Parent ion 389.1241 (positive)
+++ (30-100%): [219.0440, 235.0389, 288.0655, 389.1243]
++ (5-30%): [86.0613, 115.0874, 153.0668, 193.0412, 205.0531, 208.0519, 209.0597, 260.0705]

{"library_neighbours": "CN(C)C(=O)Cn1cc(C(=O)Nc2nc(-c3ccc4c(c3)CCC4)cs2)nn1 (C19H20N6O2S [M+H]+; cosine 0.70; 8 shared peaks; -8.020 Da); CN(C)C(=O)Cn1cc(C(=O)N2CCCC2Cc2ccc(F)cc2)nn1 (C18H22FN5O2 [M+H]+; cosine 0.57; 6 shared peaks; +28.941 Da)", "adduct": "[M+H]+", "formula": "C16H17ClN8O2", "fragments": "288.0655 C13H11ClN5O+; 260.0705 C12H11ClN5+; 235.0389 C10H8ClN4O+; 86.0613 C4H8NO+", "smiles": "c1c(C(=O)Nc2ccc(-c3n[nH]c(C)n3)c(Cl)c2)nnn1CC(=O)N(C)C", "instrument": "Bruker timsTOF Pro 2", "collision_energy": "stepped 20/40/60 eV", "ccs": "204.1"}
